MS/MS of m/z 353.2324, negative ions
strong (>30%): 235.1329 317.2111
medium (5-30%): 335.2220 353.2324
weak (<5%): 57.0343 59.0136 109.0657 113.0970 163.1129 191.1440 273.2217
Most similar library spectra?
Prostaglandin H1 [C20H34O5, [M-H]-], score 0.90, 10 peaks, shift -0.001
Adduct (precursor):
[M-H]-
Formula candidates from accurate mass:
C14H35N4O4P (+0.2 ppm), C20H34O5 (-2.7 ppm), C16H30F4N4 (-2.8 ppm), C13H34N6O3S (-4.6 ppm); 12 CHNOPSFCl formulas within 5 ppm
Elemental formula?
C20H34O5
Determine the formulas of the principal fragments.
335.2220 C20H31O4-; 317.2111 C20H29O3-; 273.2217 C19H29O-; 235.1329 C14H19O3-; 191.1440 C13H19O-
Key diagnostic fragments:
59.0136 = acetate or sugar cross-ring ion
Structure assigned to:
alprostadil
Structure, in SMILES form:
CCCCCC(O)C=CC1C(O)CC(=O)C1CCCCCCC(=O)O
Reported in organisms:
Larix sibirica, Homo sapiens
Which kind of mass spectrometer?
Orbitrap ID-X
Collision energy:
NCE 15/20/60 merged
